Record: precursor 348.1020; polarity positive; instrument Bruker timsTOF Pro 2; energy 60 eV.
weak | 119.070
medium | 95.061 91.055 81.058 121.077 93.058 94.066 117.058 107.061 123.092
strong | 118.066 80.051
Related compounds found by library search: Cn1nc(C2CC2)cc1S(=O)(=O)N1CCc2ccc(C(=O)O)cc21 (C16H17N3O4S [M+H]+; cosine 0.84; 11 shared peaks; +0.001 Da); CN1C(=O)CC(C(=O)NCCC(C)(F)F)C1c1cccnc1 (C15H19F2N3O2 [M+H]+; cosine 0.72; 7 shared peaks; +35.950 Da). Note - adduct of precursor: [M+H]+. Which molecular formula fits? C16H17N3O4S. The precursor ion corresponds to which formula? C16H18N3O4S+. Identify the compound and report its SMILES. Cn1nc(C2CC2)cc1S(=O)(=O)N1c2ccccc2CC1C(=O)O.
